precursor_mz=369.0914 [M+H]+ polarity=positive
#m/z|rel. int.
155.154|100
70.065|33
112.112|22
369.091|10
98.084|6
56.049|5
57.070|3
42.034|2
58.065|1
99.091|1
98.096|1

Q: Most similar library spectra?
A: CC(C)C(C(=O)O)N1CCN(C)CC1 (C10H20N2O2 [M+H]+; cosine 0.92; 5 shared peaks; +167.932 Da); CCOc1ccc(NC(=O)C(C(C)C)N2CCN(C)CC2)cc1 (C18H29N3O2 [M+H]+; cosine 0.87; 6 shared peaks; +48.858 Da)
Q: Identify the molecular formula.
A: C15H21BrN4O2
Q: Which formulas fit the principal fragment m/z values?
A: 155.154 C9H19N2+; 112.112 C7H14N+; 70.065 C4H8N+
Q: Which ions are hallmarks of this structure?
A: 57.070 = butyl cation
Q: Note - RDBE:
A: 7
Q: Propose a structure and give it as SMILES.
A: CC(C)CN1CCN(Cc2nnc(-c3ccc(Br)o3)o2)CC1
Q: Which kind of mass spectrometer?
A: Orbitrap ID-X
Q: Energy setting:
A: stepped or merged NCE 20/30/60
